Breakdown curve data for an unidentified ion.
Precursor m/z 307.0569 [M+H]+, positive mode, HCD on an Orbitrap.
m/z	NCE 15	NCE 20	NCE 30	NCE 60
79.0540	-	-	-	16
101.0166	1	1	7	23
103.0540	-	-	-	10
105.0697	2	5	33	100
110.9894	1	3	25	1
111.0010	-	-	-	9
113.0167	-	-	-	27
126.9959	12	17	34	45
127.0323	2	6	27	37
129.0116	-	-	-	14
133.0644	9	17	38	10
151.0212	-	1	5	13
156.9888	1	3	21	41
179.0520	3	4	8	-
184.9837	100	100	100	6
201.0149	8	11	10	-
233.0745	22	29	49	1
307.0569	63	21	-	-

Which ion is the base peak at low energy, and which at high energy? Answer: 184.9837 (C6H5N2OS2+) and 105.0697 (C8H9+), respectively.
- Molecular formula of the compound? C14H14N2O2S2
- Molecular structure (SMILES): CCOc1ccccc1C1SCC(=O)N1c1nccs1
